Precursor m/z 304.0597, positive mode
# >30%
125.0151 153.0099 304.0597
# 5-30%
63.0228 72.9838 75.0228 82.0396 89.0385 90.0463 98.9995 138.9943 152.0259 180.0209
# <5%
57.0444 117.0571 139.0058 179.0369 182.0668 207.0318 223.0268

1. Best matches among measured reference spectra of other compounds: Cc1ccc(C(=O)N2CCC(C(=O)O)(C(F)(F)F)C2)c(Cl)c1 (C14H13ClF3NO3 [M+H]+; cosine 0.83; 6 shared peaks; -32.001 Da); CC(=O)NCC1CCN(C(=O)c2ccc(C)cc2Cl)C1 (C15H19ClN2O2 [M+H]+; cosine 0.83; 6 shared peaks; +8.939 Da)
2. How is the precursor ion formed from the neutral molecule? [M+H]+
3. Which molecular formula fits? C13H10ClN5O2
4. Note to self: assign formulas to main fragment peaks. 153.0099 C8H6ClO+, 138.9943 C7H4ClO+, 125.0151 C7H6Cl+, 90.0463 C7H6+, 89.0385 C7H5+
5. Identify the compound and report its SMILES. Cn1nnc2c(=O)n(CC(=O)c3ccc(Cl)cc3)cnc21
6. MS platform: Orbitrap ID-X, MSn scans merged into one pseudo-MS2
7. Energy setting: stepped or merged NCE 20/40/45/60
